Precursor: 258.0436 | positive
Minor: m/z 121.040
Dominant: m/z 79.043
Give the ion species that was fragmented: [M+H]+
Write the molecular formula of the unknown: C13H8ClN3O
Main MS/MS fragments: 79.043 C5H5N+
Proposed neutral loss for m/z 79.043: C8H4ClN2O
Sum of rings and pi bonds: 11
Molecular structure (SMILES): Clc1cccc(-c2noc(-c3ccncc3)n2)c1
Which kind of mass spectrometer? Bruker timsTOF Pro 2
Which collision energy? 40 eV
Collision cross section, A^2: 165.7
